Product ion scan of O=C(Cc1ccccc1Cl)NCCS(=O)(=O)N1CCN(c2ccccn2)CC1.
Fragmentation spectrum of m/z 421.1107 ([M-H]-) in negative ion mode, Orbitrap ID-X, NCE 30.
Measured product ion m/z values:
**intense [over 30%]** 180.0293	226.0645
**moderate [5 to 30%]** 44.9977	64.9697	94.9801	125.0156	136.0395
**faint [up to 5%]** 317.0680
